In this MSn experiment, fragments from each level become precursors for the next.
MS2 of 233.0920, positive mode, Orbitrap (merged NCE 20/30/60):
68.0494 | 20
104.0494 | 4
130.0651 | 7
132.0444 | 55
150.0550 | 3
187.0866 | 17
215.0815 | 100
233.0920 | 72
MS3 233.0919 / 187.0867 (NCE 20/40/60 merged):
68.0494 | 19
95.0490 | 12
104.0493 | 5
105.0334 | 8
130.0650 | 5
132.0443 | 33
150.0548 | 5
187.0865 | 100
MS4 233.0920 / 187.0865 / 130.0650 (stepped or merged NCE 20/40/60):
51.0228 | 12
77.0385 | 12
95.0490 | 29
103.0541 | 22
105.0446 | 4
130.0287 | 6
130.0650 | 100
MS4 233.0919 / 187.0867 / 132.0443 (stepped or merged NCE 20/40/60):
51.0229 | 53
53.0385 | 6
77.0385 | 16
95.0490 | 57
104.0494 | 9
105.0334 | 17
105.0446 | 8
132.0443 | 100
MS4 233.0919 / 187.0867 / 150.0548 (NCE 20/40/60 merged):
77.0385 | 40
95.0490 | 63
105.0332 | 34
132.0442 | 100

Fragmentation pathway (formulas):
C12H13N2O3+, minus CH2O2 gives C11H11N2O+, minus C2H3NO gives C9H8N+
C12H13N2O3+, minus CH2O2 gives C11H11N2O+, minus C3H5N gives C8H6NO+
1. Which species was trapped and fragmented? [M+H]+
2. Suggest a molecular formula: C12H12N2O3
3. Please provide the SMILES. Cn1c(CCC(=O)O)nc2ccccc2c1=O
4. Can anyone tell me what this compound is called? 3-(3-methyl-4-oxo-3,4-dihydroquinazolin-2-yl)propanoic acid
